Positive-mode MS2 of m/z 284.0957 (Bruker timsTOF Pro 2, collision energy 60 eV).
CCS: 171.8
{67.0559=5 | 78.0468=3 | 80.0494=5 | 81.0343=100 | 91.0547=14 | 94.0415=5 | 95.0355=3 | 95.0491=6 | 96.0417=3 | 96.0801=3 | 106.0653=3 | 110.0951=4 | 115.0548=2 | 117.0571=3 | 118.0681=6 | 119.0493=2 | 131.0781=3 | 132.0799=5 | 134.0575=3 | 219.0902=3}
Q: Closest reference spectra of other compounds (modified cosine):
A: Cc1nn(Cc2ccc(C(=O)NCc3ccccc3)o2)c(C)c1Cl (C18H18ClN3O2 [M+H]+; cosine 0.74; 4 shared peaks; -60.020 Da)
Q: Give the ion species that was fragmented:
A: [M+H-CH3OH]+
Q: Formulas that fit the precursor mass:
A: C12H15F2N5O3 (+1.1 ppm), C14H21NO5S (+1.9 ppm), C9H16F3N5O4 (-2.5 ppm); 42 CHNOPSFCl formulas within 10 ppm
Q: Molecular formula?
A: C14H21NO5S
Q: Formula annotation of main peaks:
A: 118.0681 C5H12NS+; 95.0491 C6H7O+; 81.0343 C5H5O+
Q: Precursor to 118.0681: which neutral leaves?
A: C8H6O4
Q: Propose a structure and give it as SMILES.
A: COCc1ccc(C(=O)N2CCC(C)(C)S(=O)(=O)CC2)o1
